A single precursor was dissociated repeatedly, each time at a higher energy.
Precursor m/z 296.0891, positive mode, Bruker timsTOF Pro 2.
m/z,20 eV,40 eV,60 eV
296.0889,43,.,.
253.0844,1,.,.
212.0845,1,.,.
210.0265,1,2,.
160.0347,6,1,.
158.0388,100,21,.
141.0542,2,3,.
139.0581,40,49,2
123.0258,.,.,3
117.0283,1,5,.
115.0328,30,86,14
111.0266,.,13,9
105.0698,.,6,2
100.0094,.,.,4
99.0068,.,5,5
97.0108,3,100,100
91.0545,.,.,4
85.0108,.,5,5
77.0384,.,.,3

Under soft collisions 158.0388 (C5H8N3OS+) leads; under hard collisions 97.0108 (C5H5S+) leads.
Give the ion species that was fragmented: [M+H]+
Molecular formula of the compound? C13H17N3OS2
Compound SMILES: O=C(NC(c1cccs1)C(C)C)c1snnc1CC
Compound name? 4-ethyl-N-[2-methyl-1-(thiophen-2-yl)propyl]-1,2,3-thiadiazole-5-carboxamide
